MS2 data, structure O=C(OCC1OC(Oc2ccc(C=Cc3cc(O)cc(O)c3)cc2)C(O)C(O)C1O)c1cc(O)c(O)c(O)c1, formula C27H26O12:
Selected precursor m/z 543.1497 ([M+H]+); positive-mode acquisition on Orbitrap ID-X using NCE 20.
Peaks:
153.018 100
229.086 29
297.062 28
171.029 26
315.073 24
